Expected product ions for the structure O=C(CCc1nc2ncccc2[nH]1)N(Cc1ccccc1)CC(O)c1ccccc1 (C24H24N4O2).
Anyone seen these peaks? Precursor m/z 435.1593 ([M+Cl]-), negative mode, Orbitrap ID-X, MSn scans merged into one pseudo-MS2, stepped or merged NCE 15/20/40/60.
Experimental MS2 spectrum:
**s > 30 %** 144.0567,172.0514,399.1823
**m 5–30 %** 118.0412,41.0031,142.0410
**w ≤ 5 %** 91.0302
